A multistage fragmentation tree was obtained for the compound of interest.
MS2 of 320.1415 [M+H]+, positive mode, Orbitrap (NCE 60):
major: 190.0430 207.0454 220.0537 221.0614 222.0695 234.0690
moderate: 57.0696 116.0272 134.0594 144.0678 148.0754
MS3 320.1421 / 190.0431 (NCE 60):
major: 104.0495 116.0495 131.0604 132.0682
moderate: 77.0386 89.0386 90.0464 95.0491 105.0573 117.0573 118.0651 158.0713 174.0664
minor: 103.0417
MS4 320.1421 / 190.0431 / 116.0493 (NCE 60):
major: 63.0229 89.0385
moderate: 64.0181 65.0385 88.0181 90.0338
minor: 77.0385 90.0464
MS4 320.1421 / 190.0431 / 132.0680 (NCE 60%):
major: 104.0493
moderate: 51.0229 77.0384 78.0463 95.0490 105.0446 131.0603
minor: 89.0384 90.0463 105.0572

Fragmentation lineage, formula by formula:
C16H22N3O2S+, minus C7H14O2 gives C9H8N3S+
Proposed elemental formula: C16H21N3O2S. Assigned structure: COc1ccccc1-c1nnc(SCC(=O)C(C)(C)C)n1C.
